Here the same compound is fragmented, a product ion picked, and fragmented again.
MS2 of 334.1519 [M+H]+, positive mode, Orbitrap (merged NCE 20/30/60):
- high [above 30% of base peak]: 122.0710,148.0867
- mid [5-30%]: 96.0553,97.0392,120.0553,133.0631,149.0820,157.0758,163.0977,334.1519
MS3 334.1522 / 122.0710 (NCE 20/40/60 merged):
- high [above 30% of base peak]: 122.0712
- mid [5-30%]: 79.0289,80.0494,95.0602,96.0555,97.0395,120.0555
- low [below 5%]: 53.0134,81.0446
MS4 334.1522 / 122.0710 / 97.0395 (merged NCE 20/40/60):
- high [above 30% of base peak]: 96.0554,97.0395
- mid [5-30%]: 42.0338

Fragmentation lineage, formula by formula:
C16H16N9+, minus C10H8N6 gives C6H8N3+
1. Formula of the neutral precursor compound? C16H15N9
2. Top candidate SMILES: c1cnc(N2CCN(c3nn4nnnc4c4ccccc34)CC2)nc1
3. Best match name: 2-(4-{[1,2,3,4]TETRAZOLO[5,1-A]PHTHALAZIN-6-YL}PIPERAZIN-1-YL)PYRIMIDINE
